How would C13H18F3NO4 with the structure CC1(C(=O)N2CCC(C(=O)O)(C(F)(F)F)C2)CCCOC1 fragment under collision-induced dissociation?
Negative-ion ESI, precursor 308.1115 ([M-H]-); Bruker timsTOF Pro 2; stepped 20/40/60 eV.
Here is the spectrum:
# Abundant, > 30 %
264.1218
# Less abundant, 5–30 %
68.9962,109.0273,142.0873,178.1241,204.1038,224.1101,244.1163
# Low abundance, ≤ 5 %
98.0414,112.0763,174.0918,308.1124
